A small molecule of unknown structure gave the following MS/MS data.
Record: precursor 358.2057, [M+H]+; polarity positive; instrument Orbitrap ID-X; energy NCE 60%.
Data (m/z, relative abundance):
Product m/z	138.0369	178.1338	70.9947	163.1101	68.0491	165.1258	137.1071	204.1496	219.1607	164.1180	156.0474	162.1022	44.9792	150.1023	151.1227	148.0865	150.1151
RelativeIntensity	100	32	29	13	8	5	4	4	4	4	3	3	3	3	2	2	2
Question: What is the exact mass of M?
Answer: 357.1987
Question: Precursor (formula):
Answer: C19H28N5S+
Question: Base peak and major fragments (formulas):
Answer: 178.1338 C10H16N3+, 165.1258 C9H15N3+, 163.1101 C9H13N3+, 138.0369 C7H8NS+, 68.0491 C4H6N+
Question: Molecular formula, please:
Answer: C19H27N5S
Question: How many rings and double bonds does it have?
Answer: 9
Question: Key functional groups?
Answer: tertiary amine, aniline nitrogen, piperazine, thiazole, pyrimidine
Question: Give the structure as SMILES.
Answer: CC(C)(C)c1cc(N2CCN(Cc3csc(C4CC4)n3)CC2)ncn1
